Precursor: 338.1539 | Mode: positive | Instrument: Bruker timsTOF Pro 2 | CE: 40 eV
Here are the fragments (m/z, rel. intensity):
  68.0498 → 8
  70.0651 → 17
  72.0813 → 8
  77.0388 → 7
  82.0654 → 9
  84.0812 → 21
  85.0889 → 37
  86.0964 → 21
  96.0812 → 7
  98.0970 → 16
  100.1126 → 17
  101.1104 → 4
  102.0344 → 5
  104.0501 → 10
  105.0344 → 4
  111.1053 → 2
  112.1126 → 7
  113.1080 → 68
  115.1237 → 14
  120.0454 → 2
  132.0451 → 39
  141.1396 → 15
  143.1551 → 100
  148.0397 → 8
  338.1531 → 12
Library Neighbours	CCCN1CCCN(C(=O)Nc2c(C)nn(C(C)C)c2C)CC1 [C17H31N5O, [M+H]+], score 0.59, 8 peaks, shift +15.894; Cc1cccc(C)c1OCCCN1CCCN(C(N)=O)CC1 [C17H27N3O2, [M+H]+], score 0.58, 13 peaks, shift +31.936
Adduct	[M+H]+
Formula	C16H23N3O3S
Precursor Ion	C16H24N3O3S+
Smiles	CCCN1CCCN(S(=O)(=O)Cc2noc3ccccc23)CC1
